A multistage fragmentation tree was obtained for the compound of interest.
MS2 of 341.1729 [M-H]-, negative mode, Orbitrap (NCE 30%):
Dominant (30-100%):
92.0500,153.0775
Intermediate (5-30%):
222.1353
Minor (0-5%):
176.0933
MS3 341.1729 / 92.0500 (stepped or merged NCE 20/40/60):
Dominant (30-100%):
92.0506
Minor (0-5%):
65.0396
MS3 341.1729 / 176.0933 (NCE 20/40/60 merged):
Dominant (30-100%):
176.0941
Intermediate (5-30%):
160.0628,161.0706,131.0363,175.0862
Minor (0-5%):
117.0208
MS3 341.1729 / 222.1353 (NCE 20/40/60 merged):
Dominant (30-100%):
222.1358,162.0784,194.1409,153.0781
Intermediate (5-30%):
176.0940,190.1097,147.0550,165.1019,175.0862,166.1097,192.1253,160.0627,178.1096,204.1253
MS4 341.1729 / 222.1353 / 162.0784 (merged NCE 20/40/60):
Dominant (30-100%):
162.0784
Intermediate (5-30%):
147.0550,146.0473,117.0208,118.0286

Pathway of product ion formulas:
C17H21N6O2-, minus C11H15N5O2 gives C6H6N-
C17H21N6O2-, minus C9H11NO2 gives C8H10N5-
C17H21N6O2-, minus C7H5NO gives C10H16N5O-, minus C3H8O gives C7H8N5-
{"formula": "C17H22N6O2", "smiles": "CN(C)c1nc(N2CCOCC2)ncc1NC(=O)Nc1ccccc1"}
